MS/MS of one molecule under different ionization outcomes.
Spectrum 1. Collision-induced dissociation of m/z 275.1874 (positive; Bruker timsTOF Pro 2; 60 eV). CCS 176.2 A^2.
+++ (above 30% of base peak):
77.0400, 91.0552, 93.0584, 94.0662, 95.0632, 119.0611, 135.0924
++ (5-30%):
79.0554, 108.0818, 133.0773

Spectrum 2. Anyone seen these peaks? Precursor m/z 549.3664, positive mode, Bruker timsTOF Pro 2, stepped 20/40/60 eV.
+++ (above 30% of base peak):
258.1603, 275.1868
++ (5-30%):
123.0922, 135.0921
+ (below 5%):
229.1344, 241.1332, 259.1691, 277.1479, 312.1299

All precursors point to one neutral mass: 274.1801 from 275.1874 as [M+H]+; 274.1796 from 549.3664 as [2M+H]+.
FORMULA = C15H22N4O
FRAGMENTS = from the [M+H]+ precursor, 135.0924 C8H11N2+; 95.0632 C5H7N2+; 94.0662 C6H8N+; 91.0552 C7H7+; 77.0400 C6H5+
SMILES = Cn1nc(C2CC2)cc1CNC(=O)C1CC(N)C2CC12
